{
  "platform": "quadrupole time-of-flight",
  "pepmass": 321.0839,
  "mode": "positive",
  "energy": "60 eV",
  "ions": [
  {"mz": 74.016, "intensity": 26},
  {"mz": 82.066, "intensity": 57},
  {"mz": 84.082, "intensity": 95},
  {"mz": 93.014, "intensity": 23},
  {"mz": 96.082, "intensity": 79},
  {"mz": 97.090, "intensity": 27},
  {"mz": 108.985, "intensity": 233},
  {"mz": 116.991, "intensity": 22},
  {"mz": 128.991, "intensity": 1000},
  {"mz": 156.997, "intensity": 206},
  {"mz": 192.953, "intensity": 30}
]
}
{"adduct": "[M+H]+", "neutral_mass": "320.0762", "precursor_ion": "C13H19ClFN2O2S+", "fragments": "128.991 C6H3ClF+, 96.082 C6H10N+, 84.082 C5H10N+", "diagnostic_ions": "84.082 = tetrahydropyridinium (piperidine type)", "formula": "C13H18ClFN2O2S", "rdbe": "5", "groups": "secondary amine, sulfonamide, benzene ring, piperidine, aryl fluoride, aryl chloride", "smiles": "C1CC(CNC)CCN1S(=O)(=O)c1cc(F)ccc1Cl"}
